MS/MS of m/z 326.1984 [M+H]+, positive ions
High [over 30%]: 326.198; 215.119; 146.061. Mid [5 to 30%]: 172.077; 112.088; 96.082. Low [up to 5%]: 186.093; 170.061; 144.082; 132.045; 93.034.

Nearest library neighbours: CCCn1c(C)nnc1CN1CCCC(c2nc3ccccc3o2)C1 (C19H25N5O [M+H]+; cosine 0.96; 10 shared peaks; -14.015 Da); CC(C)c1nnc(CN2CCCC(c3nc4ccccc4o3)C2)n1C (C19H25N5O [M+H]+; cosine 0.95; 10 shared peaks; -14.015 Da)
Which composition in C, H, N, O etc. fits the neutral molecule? C18H23N5O
Major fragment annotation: 215.119 C13H15N2O+, 172.077 C11H10NO+, 146.061 C9H8NO+
Structure, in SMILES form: C1(c2nc3ccccc3o2)CCCN(Cc2nnc(CC)n2C)C1
Which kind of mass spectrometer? Bruker timsTOF Pro 2
Which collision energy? stepped 20/40/60 eV
CCS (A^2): 178.5
